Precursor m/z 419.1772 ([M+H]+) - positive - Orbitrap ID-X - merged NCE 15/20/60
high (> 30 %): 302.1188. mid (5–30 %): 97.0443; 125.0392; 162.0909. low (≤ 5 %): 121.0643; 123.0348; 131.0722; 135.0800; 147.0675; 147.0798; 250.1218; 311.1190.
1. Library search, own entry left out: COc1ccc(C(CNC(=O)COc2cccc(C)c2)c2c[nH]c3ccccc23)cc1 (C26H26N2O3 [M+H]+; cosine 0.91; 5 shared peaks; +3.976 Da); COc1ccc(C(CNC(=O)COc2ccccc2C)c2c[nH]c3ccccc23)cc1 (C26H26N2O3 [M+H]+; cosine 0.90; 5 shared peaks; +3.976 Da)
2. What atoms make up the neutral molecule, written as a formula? C25H23FN2O3
3. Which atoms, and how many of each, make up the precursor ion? C25H24FN2O3+
4. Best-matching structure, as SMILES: COc1ccc(C(CNC(=O)COc2ccc(F)cc2)c2c[nH]c3ccccc23)cc1
